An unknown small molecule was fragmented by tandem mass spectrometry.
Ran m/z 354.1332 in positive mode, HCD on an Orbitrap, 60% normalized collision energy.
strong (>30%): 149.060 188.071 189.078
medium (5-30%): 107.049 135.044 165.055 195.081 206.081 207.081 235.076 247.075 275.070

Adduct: [M]+
Formula: C20H20NO5+
Smiles: C[N+]12CCc3cc4c(cc3C1(O)Cc1ccc3c(c1C2)OCO3)OCO4
Name: Hydroprotopine
